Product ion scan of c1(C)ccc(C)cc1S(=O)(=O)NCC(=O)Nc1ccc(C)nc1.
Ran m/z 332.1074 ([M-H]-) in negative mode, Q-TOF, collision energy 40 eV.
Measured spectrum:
105.071; 0.088 (C8H9-) | 107.062; 1.000 (C6H7N2-) | 120.082; 0.052 | 164.083; 0.052 (C8H10N3O-) | 169.033; 0.336 (C8H9O2S-) | 184.044; 0.784 (C8H10NO2S-) | 332.107; 0.040 (C16H18N3O3S-)
Collision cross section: 182.0
